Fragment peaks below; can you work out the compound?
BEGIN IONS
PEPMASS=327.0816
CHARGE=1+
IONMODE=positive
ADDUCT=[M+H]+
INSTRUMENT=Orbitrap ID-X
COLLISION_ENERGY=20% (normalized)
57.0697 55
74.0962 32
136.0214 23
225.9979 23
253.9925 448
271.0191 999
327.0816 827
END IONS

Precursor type [M+H]+; M(neutral) = 327.0816 - 1.0073 = 326.0743 Da.
The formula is C13H19BrN4O (+0.3 ppm, RDBE 6).
So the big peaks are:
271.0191 C9H12BrN4O+, loss of butene (C4H8)
253.9925 C9H9BrN3O+, loss of C4H11N
74.0962 C4H12N+, loss of C9H8BrN3O
57.0697 C4H9+, loss of C9H11BrN4O; butyl cation
Which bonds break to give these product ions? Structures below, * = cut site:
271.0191 *NC(=O)C1CCN(c2ncc(Br)cn2)C1
253.9925 *C(=O)C1CCN(c2ncc(Br)cn2)C1
74.0962 *NC(C)(C)C
57.0697 *C(C)(C)C
Spectrum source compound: c1(N2CCC(C(=O)NC(C)(C)C)C2)ncc(Br)cn1, C13H19BrN4O.
